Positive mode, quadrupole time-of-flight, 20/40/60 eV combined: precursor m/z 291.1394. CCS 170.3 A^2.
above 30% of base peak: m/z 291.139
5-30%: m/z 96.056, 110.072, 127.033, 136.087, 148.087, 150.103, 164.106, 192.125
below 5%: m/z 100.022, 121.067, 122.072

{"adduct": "[M+H]+", "formula": "C13H18N6S", "groups": "piperidine, pyrazole", "smiles": "Nc1cc(C2CCN(c3nc(C4CC4)ns3)CC2)n[nH]1", "name": "3-[1-(3-cyclopropyl-1,2,4-thiadiazol-5-yl)piperidin-4-yl]-1H-pyrazol-5-amine"}
